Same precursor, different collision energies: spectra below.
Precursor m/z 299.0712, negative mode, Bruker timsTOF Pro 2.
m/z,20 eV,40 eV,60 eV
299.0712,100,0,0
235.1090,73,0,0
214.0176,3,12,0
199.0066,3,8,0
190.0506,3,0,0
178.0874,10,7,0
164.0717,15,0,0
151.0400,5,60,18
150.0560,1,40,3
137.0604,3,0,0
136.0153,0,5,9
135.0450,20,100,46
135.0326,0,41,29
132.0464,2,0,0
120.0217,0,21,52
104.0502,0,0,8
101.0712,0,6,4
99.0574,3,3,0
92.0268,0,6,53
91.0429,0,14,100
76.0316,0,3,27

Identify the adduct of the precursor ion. [M-H]-
Product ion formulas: 214.0176 C8H8NO4S-; 135.0450 C8H7O2-; 120.0217 C7H4O2-; 92.0268 C6H4O-; 76.0316 C6H4-
Predicted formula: C12H16N2O5S
Enter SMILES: CCNC(=O)CNS(=O)(=O)c1ccc(C(=O)OC)cc1
